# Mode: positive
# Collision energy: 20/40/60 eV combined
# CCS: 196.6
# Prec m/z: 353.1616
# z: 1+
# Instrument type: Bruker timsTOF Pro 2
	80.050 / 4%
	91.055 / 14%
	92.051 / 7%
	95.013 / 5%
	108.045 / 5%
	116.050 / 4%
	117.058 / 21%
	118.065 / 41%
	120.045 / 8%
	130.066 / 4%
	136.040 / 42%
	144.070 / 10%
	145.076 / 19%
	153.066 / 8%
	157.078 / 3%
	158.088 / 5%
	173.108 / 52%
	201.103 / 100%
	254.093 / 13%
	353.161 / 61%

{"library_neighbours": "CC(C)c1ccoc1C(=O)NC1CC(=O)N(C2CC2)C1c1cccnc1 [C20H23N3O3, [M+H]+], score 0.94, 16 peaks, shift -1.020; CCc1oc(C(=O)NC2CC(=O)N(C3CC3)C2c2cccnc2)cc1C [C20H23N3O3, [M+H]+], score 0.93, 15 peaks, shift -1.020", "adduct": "[M+H]+", "formula": "C19H20N4O3", "fragments": "254.093 C14H12N3O2+; 201.103 C12H13N2O+; 173.108 C11H13N2+; 145.076 C9H9N2+; 144.070 C9H8N2+; 136.040 C7H6NO2+; 118.065 C8H8N+; 117.058 C8H7N+", "smiles": "Cn1cc(C(=O)NC2CC(=O)N(C3CC3)C2c2cccnc2)ccc1=O"}
